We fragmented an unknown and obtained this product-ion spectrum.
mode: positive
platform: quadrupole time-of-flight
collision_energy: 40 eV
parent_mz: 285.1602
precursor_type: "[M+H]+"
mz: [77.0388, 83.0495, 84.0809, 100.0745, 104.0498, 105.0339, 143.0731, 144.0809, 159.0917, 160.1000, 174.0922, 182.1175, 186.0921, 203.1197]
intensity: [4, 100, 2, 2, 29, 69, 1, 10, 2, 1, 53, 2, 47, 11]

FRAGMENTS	186.0921 C12H12NO+, 174.0922 C11H12NO+, 83.0495 C5H7O+
FORMULA	C17H20N2O2
SMILES	Cc1oc(-c2ccccc2)nc1CCNC(=O)C1CCC1
NAME	N-[2-(5-methyl-2-phenyl-1,3-oxazol-4-yl)ethyl]cyclobutanecarboxamide
